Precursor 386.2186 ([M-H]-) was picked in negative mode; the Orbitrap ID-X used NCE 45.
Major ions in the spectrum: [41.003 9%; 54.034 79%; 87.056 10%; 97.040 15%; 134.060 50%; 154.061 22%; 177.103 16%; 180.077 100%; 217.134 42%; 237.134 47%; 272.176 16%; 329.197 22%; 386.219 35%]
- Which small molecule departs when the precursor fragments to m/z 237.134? C9H11NO
- What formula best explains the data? C20H29N5O3
- From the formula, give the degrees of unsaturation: 9
- Structure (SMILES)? c1cccc(OC)c1N1CCN(CCCNc2cc(=O)n(C)c(=O)n2C)CC1
- What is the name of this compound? urapidil
